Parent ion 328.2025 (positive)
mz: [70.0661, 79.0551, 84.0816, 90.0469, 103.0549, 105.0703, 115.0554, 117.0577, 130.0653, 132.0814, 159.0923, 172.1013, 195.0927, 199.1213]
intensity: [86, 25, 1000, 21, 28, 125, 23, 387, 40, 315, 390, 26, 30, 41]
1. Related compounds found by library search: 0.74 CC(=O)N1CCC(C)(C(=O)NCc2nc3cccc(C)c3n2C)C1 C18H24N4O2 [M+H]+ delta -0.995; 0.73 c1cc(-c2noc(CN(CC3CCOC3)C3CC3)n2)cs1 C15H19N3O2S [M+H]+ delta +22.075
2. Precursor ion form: [M+H]+
3. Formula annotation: C19H25N3O2
4. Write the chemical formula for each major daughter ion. 159.0923 C10H11N2+, 132.0814 C9H10N+, 117.0577 C8H7N+, 84.0816 C5H10N+, 70.0661 C4H8N+
5. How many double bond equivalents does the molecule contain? 9
6. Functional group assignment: alcohol; tertiary amine; benzene ring; pyrrolidine; imidazole
7. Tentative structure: Cc1[nH]c(C2CCCN2CC2(CO)COC2)nc1-c1ccccc1
8. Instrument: Bruker timsTOF Pro 2
9. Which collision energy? 60 eV
10. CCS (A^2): 182.3
